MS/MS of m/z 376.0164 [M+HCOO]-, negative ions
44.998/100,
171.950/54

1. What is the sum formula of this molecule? C12H10BrN7
2. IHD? 11
3. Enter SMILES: Brc1cnc(NCc2cn(-c3ccncc3)nn2)nc1
4. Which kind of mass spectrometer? Orbitrap ID-X
5. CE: NCE 15
